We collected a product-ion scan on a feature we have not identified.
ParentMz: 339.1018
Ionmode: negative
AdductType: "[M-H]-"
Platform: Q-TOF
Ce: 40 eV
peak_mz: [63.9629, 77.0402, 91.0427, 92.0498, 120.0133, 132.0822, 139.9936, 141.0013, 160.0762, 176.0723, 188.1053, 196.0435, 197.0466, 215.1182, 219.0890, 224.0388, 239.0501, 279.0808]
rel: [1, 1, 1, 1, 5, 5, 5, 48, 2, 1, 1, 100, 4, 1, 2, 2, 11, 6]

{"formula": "C15H20N2O5S", "smiles": "CC(C)(CC(=O)O)NC(=O)c1ccc(S(=O)(=O)NC2CC2)cc1", "name": "3-{[4-(cyclopropylsulfamoyl)phenyl]formamido}-3-methylbutanoic acid"}
